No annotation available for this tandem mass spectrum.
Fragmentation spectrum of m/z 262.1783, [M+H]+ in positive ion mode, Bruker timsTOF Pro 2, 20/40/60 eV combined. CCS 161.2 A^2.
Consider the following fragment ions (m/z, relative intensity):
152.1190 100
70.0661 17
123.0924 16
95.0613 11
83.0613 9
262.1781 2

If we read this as [M+H]+, the neutral should be 262.1783 - 1.0073 = 261.1710 Da.
Formula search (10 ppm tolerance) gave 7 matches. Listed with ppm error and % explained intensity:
C9H20FN7O -1.2 ppm, 100%
C12H19N7 +3.2 ppm, 100%
C16H23NO2 -7.1 ppm, 76%
C9H23N7S -9.7 ppm, 100%
Fragment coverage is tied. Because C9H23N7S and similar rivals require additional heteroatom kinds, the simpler C12H19N7 is chosen (+3.2 ppm; RDBE 7).
Subformula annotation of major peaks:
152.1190 C8H14N3+, loss of C4H6N4
123.0924 C7H11N2+, loss of C5H9N5
95.0613 C5H7N2+, loss of C7H13N5
83.0613 C4H7N2+, loss of C8H13N5
70.0661 C4H8N+, loss of C8H12N6
Bond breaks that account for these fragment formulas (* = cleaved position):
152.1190 *CNC(C)Cn1cc(C)cn1
123.0924 *C(C)Cn1cc(C)cn1
95.0613 *Cn1cc(C)cn1
83.0613 *n1cc(C)cn1
Structure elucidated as n1cc(C)cn1CC(C)NCc1nnnn1C1CC1; its formula is C12H19N7.
Record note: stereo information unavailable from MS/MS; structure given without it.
